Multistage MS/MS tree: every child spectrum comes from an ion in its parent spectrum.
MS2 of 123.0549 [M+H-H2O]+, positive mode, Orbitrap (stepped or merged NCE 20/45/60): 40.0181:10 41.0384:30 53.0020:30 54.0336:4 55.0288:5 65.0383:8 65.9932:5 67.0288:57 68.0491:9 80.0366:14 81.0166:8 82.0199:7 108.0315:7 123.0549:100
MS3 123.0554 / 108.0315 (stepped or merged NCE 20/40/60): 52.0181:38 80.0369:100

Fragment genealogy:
C6H7N2O+, minus CH3 gives C5H4N2O+
- Neutral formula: C6H8N2O2
- In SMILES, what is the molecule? CCc1cc(C(=O)O)n[nH]1
